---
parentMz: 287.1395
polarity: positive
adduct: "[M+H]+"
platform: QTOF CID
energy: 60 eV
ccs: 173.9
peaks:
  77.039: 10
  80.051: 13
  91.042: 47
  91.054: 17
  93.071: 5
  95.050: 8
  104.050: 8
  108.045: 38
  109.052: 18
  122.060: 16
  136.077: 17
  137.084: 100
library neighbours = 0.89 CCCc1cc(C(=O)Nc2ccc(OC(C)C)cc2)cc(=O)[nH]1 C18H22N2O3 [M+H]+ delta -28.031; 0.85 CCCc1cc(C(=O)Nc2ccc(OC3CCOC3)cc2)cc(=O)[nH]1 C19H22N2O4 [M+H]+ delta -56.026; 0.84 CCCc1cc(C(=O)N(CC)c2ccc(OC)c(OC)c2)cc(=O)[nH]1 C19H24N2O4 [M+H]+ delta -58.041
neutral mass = 286.1317
formula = C16H18N2O3
fragments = 137.084 C8H11NO+, 136.077 C8H10NO+, 122.060 C7H8NO+, 109.052 C6H7NO+, 108.045 C6H6NO+, 91.054 C7H7+, 91.042 C6H5N+, 80.051 C5H6N+
smiles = CCCc1cc(C(=O)Nc2ccc(OC)cc2)cc(=O)[nH]1
